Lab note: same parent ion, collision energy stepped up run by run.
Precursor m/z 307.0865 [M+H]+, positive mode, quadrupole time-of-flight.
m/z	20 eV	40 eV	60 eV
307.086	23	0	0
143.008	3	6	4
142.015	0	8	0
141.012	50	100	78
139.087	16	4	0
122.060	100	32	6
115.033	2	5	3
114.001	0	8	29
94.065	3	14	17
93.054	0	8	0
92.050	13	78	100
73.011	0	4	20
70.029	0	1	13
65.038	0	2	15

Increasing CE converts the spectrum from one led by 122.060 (C7H8NO+) to one led by 92.050 (C6H6N+).
FRAGMENTS: 141.012 C5H5N2OS+; 139.087 C7H11N2O+; 122.060 C7H8NO+; 94.065 C6H8N+; 92.050 C6H6N+; 70.029 C3H4NO+
FORMULA: C13H14N4O3S
SMILES: COc1ncccc1CNC(=O)C(=O)Nc1nc(C)cs1
